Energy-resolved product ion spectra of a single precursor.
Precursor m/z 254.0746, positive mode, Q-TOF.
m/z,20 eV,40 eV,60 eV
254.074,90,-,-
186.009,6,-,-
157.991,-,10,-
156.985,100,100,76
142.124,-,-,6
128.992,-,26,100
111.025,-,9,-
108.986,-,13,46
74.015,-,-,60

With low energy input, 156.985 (C7H3ClFO+) is the prominent product ion; with high energy input, 128.992 (C6H3ClF+) is.
Adduct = [M+H-NH3]+
Fragments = 156.985 C7H3ClFO+, 128.992 C6H3ClF+, 74.015 C6H2+
Formula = C13H16ClFN2O
Smiles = CC1C(N)CCCN1C(=O)c1ccc(Cl)cc1F
Name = rac-(2R,3R)-1-(4-chloro-2-fluorobenzoyl)-2-methylpiperidin-3-amine
